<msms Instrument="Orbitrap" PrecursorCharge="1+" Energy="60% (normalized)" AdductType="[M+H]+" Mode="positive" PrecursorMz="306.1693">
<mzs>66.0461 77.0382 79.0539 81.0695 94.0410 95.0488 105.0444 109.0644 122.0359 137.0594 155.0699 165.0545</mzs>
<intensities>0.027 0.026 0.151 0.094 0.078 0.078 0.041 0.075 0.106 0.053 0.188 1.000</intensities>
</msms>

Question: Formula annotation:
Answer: C17H23NO4
Question: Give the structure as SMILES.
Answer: COc1ccc(C(=O)N2CCOC3CCCCC32)cc1OC
